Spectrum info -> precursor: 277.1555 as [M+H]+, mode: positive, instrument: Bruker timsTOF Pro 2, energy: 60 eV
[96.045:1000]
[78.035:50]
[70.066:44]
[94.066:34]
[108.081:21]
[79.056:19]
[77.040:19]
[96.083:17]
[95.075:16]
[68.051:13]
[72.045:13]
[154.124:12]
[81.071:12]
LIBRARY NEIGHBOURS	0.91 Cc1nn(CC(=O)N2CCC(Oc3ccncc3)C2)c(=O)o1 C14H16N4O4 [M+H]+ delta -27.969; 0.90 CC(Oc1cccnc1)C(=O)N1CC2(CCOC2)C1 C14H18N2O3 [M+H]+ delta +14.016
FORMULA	C15H20N2O3
FRAGMENTS	96.045 C5H6NO+, 94.066 C6H8N+, 78.035 C5H4N+, 70.066 C4H8N+
GROUPS	amide, pyridine, morpholine
SMILES	CC(Oc1cccnc1)C(=O)N1CCOCC1C1CC1
